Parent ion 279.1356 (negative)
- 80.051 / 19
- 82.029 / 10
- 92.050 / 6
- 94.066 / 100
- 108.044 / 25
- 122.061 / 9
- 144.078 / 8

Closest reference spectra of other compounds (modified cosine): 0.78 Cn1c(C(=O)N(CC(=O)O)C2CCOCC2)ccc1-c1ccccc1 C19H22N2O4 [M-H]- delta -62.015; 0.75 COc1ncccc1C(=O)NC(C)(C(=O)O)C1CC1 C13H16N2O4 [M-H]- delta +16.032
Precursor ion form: [M-H]-
Write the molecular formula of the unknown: C14H20N2O4
Interpreted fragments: 108.044 C6H6NO-, 94.066 C6H8N-, 80.051 C5H6N-
Molecular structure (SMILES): Cc1ccc(C(=O)N(CC(=O)O)C2CCOCC2)n1C
Instrument: Bruker timsTOF Pro 2
Energy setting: 60 eV
CCS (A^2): 169.7
